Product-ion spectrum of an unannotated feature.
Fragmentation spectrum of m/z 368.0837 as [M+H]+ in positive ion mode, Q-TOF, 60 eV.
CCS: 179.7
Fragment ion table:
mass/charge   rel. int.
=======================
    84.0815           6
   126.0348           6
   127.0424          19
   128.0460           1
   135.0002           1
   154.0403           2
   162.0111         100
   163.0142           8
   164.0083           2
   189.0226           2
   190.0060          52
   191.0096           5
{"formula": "C16H18ClN3O3S", "groups": "amide; sulfonamide; benzene ring; pyridine; pyrrolidine; aryl chloride", "smiles": "CS(=O)(=O)N1CCCC1CNC(=O)c1cc(Cl)cc2cccnc12", "name": "6-chloro-N-{[(2R)-1-methanesulfonylpyrrolidin-2-yl]methyl}quinoline-8-carboxamide"}
